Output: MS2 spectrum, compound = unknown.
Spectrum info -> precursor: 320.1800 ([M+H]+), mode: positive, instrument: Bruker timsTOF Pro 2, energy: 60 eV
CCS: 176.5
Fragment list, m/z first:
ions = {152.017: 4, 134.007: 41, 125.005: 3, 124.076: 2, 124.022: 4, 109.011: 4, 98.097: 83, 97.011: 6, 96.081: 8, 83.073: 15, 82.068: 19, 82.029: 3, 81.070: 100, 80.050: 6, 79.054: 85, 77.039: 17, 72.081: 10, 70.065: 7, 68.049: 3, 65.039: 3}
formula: C17H25N3OS
smiles: O=C(NCC(c1ccsc1)N1CCCC1)N1CCCC12CC2
